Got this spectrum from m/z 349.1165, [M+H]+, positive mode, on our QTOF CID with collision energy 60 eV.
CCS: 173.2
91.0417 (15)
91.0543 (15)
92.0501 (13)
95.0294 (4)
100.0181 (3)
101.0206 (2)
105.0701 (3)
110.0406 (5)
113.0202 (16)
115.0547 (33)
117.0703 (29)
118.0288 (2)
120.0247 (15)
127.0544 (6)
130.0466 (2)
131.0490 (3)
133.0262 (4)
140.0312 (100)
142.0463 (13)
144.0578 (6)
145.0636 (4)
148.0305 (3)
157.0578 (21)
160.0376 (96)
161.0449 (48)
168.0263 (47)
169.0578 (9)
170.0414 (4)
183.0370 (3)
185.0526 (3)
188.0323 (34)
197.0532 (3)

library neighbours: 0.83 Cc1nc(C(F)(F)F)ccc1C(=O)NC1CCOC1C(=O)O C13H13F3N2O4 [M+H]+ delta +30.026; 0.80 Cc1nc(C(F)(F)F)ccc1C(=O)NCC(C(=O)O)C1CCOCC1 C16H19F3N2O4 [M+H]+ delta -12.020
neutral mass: 348.1086
formula: C18H15F3N2O2
precursor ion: C18H16F3N2O2+
fragments: 188.0323 C8H5F3NO+, 161.0449 C7H6F3N+, 160.0376 C7H5F3N+, 140.0312 C7H4F2N+, 120.0247 C7H3FN+, 117.0703 C9H9+, 115.0547 C9H7+, 91.0543 C7H7+
smiles: Cc1nc(C(F)(F)F)ccc1C(=O)NCCc1cc2ccccc2o1
name: N-[2-(1-benzofuran-2-yl)ethyl]-2-methyl-6-(trifluoromethyl)pyridine-3-carboxamide
